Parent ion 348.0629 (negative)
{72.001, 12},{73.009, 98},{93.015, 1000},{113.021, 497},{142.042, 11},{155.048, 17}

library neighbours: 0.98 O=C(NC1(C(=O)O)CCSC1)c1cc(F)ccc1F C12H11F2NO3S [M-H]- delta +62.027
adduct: [M-H]-
formula: C16H13F2N3O2S
rdbe: 11
smiles: c1c(C#N)ccc(NC2CC2)c1NS(=O)(=O)c1c(F)cccc1F
instrument: Bruker timsTOF Pro 2
collision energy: 60 eV
ccs: 174.2
